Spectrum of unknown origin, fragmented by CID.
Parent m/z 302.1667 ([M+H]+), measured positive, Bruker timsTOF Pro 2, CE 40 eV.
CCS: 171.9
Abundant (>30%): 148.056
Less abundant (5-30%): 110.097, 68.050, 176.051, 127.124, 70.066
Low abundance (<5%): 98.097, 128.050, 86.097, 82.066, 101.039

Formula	C17H20FN3O
Rdbe	9
Smiles	O=C(Cc1c[nH]c2cc(F)ccc12)N(C1CC1)C1CCNC1
